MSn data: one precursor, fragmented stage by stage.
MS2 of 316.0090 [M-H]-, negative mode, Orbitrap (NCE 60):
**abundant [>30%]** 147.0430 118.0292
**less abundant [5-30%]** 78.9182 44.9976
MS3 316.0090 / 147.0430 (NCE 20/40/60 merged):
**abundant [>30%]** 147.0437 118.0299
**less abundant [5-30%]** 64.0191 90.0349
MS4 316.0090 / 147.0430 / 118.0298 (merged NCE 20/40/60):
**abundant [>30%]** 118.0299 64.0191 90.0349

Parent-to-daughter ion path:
C14H11BrN3O-, minus C7H6Br gives C7H5N3O-, minus HN2 gives C7H4NO-
What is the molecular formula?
C14H12BrN3O
Suggested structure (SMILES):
Brc1ccc(CNc2cc(-c3ccco3)[nH]n2)cc1
